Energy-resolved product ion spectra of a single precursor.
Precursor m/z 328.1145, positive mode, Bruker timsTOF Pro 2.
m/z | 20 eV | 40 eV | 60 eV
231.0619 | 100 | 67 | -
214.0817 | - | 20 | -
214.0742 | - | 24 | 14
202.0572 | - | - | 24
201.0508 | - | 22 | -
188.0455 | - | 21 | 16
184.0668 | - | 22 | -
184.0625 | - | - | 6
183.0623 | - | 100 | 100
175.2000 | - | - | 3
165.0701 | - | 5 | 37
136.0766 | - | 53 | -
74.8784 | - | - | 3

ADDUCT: [M+H-NH3]+
FRAGMENTS: 231.0619 C14H9F2O+; 202.0572 C13H8F2+; 201.0508 C13H7F2+; 165.0701 C13H9+
FORMULA: C19H18F2N2O2
SMILES: Cc1cc(F)ccc1-c1ccc(C(=O)N2CCCC2C(N)=O)cc1F
